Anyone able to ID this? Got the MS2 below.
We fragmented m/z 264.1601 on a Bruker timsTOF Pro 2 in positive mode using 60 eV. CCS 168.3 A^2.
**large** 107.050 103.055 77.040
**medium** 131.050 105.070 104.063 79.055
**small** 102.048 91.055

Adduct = [M+H]+
Formula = C15H21NO3
Smiles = CC(C)(C)CC(=O)NCc1ccc(CC(=O)O)cc1
Name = 2-{4-[(3,3-dimethylbutanamido)methyl]phenyl}acetic acid
